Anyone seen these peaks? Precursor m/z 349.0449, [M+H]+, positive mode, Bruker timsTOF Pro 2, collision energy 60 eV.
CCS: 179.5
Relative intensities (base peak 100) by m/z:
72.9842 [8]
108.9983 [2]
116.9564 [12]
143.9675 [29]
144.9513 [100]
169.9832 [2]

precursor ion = C13H18ClN2O3S2+
fragments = 144.9513 C5H2ClOS+, 143.9675 C5H3ClNS+, 116.9564 C4H2ClS+
formula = C13H17ClN2O3S2
rdbe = 6
groups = amide; sulfone; tertiary amine; pyrrolidine; thiophene; aryl chloride
smiles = O=C(NC1CS(=O)(=O)CC1N1CCCC1)c1ccc(Cl)s1
